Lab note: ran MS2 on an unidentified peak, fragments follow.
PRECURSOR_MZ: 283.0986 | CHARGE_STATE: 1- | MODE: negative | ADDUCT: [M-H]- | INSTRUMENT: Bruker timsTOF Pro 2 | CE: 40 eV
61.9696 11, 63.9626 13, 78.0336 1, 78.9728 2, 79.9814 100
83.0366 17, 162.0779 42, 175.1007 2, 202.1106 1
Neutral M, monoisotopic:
284.1055
Precursor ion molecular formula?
C10H15N6O2S-
Assign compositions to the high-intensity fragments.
162.0779 C7H8N5-; 79.9814 H2NO2S-; 63.9626 O2S-; 61.9696 NOS-
Identify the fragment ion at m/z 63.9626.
O2S-
Neutral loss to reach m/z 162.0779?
C3H7NO2S
Give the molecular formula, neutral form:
C10H16N6O2S
Unsaturation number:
6
Does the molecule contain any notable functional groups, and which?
aniline nitrogen, sulfonamide, pyrimidine
Compound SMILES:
CCc1cc(NCC(C)S(N)(=O)=O)n2ncnc2n1
